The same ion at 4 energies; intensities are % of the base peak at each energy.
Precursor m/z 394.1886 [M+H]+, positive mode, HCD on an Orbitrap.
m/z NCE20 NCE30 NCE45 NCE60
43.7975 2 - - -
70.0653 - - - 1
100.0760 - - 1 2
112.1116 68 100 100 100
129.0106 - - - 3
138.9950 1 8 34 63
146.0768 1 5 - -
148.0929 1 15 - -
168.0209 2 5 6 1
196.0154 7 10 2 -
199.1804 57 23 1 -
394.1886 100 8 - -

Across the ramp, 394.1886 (C20H29ClN3O3+) is the base peak at the low end and 112.1116 (C7H14N+) at the high end.
Question: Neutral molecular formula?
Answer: C20H28ClN3O3
Question: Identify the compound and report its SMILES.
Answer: O=C(NCC(=O)N1CCC(CCN2CCOCC2)CC1)c1cccc(Cl)c1
